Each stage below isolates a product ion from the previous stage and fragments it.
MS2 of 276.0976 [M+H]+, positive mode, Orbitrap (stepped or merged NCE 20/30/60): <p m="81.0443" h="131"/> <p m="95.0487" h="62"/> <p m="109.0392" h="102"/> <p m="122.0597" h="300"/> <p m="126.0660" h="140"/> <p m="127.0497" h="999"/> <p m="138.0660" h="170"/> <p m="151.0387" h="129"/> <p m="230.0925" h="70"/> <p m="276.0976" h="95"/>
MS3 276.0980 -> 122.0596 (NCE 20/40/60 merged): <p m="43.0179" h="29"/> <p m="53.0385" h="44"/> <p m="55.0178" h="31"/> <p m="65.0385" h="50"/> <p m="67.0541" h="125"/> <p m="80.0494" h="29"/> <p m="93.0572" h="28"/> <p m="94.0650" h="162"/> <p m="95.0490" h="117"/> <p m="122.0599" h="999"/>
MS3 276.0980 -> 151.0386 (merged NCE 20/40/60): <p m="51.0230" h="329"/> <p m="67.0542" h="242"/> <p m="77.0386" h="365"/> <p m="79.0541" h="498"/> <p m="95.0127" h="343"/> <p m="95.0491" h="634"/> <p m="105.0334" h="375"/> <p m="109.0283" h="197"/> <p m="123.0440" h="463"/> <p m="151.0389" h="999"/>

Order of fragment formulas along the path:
C13H14N3O4+ -(C6H6N2O3)-> C7H8NO+
C13H14N3O4+ -(C5H7N3O)-> C8H7O3+
formula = C13H13N3O4
smiles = Cc1ncc(C(=O)N2CCc3occc3C2C(=O)O)[nH]1
